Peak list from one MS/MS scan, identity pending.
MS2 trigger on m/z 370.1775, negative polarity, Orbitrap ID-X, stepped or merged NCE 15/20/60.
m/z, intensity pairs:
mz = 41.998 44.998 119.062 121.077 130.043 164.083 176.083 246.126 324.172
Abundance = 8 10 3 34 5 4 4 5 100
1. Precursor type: [M+HCOO]-
2. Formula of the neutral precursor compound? C19H23N3O2
3. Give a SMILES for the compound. O=C(NCC1(C(O)c2ccccc2)CC1)c1n[nH]c2c1CCCC2
